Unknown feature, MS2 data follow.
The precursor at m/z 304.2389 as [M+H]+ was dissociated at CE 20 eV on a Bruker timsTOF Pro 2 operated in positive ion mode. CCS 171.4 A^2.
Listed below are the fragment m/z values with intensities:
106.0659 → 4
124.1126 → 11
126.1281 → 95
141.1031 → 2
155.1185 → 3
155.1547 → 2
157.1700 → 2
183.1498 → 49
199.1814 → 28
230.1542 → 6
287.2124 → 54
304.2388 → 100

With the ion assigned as [M+H]+, the free molecule has mass 304.2389 - 1.0073 = 303.2316.
6 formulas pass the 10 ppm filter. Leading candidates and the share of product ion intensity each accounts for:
C18H29N3O +1.9 ppm, 100%
C15H30FN3O2 -1.9 ppm, 96%
C15H33N3OS -9.3 ppm, 75%
C18H29N3O accounts for the largest share of fragment intensity and is selected (+1.9 ppm, RDBE 6).
Fragment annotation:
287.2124 C18H27N2O+, loss of ammonia (H3N)
199.1814 C11H23N2O+, loss of C7H7N
183.1498 C10H19N2O+, loss of C8H11N
126.1281 C8H16N+, loss of C10H14N2O
124.1126 C8H14N+, loss of C10H16N2O
Parts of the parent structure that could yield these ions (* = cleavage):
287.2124 *C(CC(=O)N(C)C1CCN(CC)CC1C)c1ccccc1
199.1814 *CC(=O)N(C)C1CCN(CC)CC1C
183.1498 *C(=O)N(C)C1CCN(CC)CC1C
126.1281 *C1CCN(CC)CC1C
ID: CCN1CCC(N(C)C(=O)CC(N)c2ccccc2)C(C)C1  FORMULA: C18H29N3O
